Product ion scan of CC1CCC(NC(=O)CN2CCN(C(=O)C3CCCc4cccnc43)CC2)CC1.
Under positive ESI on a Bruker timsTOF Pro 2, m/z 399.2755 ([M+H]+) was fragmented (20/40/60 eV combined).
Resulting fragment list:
> 30 %: 132.0816 [C9H10N+] 399.2776 [C23H35N4O2+]. 5–30 %: 99.0926 [C5H11N2+] 117.0582 [C8H7N+] 160.0766 [C10H10NO+] 203.1189 [C12H15N2O+] 240.2079 [C13H26N3O+] 258.1608 [C15H20N3O+]. ≤ 5 %: 130.0660 [C9H8N+] 229.1342 [C14H17N2O+].
Collision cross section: 201.4
